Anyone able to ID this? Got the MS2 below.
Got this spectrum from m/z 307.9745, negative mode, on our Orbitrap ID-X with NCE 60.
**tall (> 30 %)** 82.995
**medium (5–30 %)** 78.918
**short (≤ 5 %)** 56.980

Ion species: [M-H]-. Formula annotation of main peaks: 82.995 C4H3S-; 78.918 Br-. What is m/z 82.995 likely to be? C4H3S-. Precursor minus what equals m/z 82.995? C9H8BrNO. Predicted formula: C13H12BrNOS. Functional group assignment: amide, benzene ring, thiophene, aryl bromide. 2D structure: CC(NC(=O)c1cccs1)c1ccc(Br)cc1.
